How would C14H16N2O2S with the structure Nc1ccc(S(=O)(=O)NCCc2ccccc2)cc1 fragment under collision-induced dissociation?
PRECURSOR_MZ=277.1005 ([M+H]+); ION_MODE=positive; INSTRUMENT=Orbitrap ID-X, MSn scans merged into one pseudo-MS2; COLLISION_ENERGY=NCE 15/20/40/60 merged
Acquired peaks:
strong (>30%): 65.0385 92.0494 [C6H6N+] 108.0443 156.0114 [C6H6NO2S+]
medium (5-30%): 51.0229 80.0494 95.0490 105.0698 [C8H9+] 110.0600
weak (<5%): 53.0386 77.0385 [C6H5+] 79.0541 [C6H7+] 103.0541 [C8H7+] 120.0807 [C8H10N+]
